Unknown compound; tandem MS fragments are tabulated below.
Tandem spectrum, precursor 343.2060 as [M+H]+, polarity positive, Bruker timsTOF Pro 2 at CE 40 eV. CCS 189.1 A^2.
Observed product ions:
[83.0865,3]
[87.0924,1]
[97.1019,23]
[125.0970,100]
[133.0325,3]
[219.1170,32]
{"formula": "C17H30N2O3S", "smiles": "CC1(C)C(C(=O)N2CCN(C3CCS(=O)(=O)CC3)CC2)C1(C)C", "name": "4-[4-(2,2,3,3-tetramethylcyclopropanecarbonyl)piperazin-1-yl]-1lambda6-thiane-1,1-dione"}
